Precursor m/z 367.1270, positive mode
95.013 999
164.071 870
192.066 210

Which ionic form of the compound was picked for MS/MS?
[M+H]+
What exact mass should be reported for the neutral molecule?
366.1191
Formula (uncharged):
C18H17F3N2O3
Formula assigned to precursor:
C18H18F3N2O3+
Annotated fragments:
192.066 C10H10NO3+; 164.071 C9H10NO2+; 95.013 C5H3O2+
In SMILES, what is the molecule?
C1CCN(C(=O)c2ccco2)C1C(=O)NCc1cccc(C(F)(F)F)c1
Molecule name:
1-(furan-2-carbonyl)-N-{[3-(trifluoromethyl)phenyl]methyl}pyrrolidine-2-carboxamide
Which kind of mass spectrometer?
Bruker timsTOF Pro 2
Which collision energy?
20/40/60 eV combined
CCS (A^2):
181.4
